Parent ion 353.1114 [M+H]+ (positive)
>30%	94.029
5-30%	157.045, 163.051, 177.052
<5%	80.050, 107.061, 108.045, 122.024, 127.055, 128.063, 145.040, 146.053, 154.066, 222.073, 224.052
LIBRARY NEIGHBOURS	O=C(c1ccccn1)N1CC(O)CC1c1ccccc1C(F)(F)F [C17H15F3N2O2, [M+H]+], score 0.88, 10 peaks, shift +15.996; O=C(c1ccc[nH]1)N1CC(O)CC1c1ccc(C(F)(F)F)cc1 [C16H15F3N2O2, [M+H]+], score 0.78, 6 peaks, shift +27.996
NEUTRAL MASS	352.1035
FORMULA	C17H15F3N2O3
SMILES	O=C(c1cccc(=O)[nH]1)N1CC(O)CC1c1ccccc1C(F)(F)F
INSTRUMENT	Bruker timsTOF Pro 2
COLLISION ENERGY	60 eV
CCS	169.3
